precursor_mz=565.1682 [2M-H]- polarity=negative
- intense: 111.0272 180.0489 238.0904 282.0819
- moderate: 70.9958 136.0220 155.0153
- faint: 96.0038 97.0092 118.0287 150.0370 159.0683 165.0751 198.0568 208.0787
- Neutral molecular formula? C13H17NO4S
- What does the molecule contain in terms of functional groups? carboxylic acid, amide, morpholine, thiophene
- Annotation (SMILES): Cc1scc(C(=O)N2CCOCC2CC(=O)O)c1C
- Instrument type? Bruker timsTOF Pro 2
- Energy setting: 60 eV
- Collision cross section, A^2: 226.5
